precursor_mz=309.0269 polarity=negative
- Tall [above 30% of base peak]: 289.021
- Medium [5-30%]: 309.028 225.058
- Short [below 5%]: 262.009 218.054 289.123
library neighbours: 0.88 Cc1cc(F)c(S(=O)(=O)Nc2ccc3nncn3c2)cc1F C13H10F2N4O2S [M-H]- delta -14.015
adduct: [M-H]-
neutral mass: 310.0336
formula: C12H8F2N4O2S
precursor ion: C12H7F2N4O2S-
smiles: O=S(=O)(Nc1ccc2nncn2c1)c1ccc(F)cc1F
instrument: Bruker timsTOF Pro 2
collision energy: 20 eV
ccs: 161.7
